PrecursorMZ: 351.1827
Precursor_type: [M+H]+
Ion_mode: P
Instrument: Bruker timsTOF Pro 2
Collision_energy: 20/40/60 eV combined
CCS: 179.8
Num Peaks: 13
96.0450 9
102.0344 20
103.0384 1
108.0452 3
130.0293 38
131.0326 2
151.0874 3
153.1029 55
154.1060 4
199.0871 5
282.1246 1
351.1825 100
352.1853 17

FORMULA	C20H22N4O2
NAME	3-[3-({2-[(dimethylamino)methyl]pyridin-4-yl}oxy)pyrrolidine-1-carbonyl]benzonitrile
SMILES	CN(C)Cc1cc(OC2CCN(C(=O)c3cccc(C#N)c3)C2)ccn1
